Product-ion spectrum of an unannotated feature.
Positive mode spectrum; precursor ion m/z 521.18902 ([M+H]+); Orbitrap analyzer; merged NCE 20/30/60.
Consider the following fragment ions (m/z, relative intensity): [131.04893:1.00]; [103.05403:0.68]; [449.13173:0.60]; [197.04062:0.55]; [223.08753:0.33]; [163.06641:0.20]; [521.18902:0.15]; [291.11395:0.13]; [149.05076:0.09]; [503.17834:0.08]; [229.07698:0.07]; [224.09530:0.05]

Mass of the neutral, [M+H]+ basis: 521.18902 - 1.0073 = 520.1817 Da
Mass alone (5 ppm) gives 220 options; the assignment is C26H27F3N2O6, error -0.7 ppm, RDBE 13.
Assigned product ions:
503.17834 C26H26F3N2O5+, loss of water (H2O)
449.13173 C22H20F3N2O5+, loss of C4H8O
291.11395 C15H16FN2O3+, loss of C11H12F2O3
223.08753 C11H12FN2O2+, loss of C15H16F2O4
197.04062 C10H7F2O2+, loss of C16H21FN2O4
131.04893 C9H7O+, loss of C17H21F3N2O5
103.05403 C8H7+, loss of C18H21F3N2O6
Give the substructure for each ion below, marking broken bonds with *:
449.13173 *c1cc2cc(NC(=O)C3(c4ccc5c(c4)OC(F)(F)O5)CC3)c(F)cc2n1CC(O)CO
223.08753 *Nc1cc2cc(*)n(CC(O)CO)c2cc1F
197.04062 *C1(c2ccc3c(c2)OC(F)(F)O3)CC1
Identity: Tezacaftor, C26H27F3N2O6, structure CC(C)(CO)c1cc2cc(NC(=O)C3(c4ccc5c(c4)OC(F)(F)O5)CC3)c(F)cc2n1CC(O)CO.
Compound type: Organoheterocyclic compounds > Indoles and derivatives > N-alkylindoles
